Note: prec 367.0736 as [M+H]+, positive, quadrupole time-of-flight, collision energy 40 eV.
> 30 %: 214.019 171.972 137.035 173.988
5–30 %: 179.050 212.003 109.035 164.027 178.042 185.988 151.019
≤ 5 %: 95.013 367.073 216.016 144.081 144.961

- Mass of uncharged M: 366.0650
- Candidate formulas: C12H25ClFO3PS2 (+2.2 ppm), C10H16FN6O4PS (-3.3 ppm), C16H16Cl2N4O2 (+3.5 ppm); 162 CHNOPSFCl formulas within 10 ppm
- Composition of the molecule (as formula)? C16H16Cl2N4O2
- What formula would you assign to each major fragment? 214.019 C10H10Cl2N+, 212.003 C10H8Cl2N+, 185.988 C8H6Cl2N+, 178.042 C10H9ClN+, 173.988 C7H6Cl2N+, 171.972 C7H4Cl2N+, 164.027 C9H7ClN+, 137.035 C6H5N2O2+
- What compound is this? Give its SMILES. Cn1nc(C(=O)NC2CCN(c3ccc(Cl)cc3Cl)C2)ccc1=O
- Title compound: N-[1-(2,4-dichlorophenyl)pyrrolidin-3-yl]-1-methyl-6-oxo-1,6-dihydropyridazine-3-carboxamide
